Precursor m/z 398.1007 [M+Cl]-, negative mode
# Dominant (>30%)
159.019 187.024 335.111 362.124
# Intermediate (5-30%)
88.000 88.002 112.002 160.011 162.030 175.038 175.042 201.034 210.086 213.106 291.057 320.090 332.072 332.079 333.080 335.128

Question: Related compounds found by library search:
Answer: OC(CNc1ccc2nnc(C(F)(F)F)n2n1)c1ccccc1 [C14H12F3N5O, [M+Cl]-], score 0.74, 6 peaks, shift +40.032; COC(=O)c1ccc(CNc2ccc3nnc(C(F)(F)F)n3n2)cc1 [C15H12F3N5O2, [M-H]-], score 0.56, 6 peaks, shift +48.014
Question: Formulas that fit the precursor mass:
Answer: C17H16F3N5O (+1.7 ppm), C19H25NO2S2 (-3.8 ppm), C18H25Cl2F2N (-5.3 ppm), C16H24Cl2FN3O (+9.0 ppm); 85 CHNOPSFCl formulas within 10 ppm
Question: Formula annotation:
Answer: C17H16F3N5O
Question: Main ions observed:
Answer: 362.124 C17H15F3N5O-, 335.111 C16H14F3N4O-, 187.024 C6H2F3N4-
Question: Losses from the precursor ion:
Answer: ClH (hydrogen chloride) to 362.124
Question: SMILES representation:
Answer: CCOc1cccc(C2CC2Nc2ccc3nnc(C(F)(F)F)n3n2)c1
Question: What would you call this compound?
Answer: N-[2-(3-ethoxyphenyl)cyclopropyl]-3-(trifluoromethyl)-[1,2,4]triazolo[4,3-b]pyridazin-6-amine
Question: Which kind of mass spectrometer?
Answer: Bruker timsTOF Pro 2
Question: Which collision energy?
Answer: 20/40/60 eV combined
Question: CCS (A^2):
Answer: 269.9
